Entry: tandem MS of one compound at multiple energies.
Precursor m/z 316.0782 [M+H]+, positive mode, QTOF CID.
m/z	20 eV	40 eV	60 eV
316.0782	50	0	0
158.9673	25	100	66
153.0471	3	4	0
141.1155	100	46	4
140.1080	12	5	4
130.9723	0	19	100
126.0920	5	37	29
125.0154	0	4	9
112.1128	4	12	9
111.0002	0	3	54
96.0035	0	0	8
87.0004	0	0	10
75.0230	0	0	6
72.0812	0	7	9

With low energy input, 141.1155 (C8H15NO+) is the prominent product ion; with high energy input, 130.9723 (C5H4ClS+) is.
fragments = 158.9673 C6H4ClOS+; 141.1155 C8H15NO+; 140.1080 C8H14NO+; 130.9723 C5H4ClS+; 126.0920 C7H12NO+; 112.1128 C7H14N+; 111.0002 C6H4Cl+
formula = C14H18ClNO3S
smiles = C=C(C)CNC(=O)C(C)(C)S(=O)(=O)c1ccc(Cl)cc1
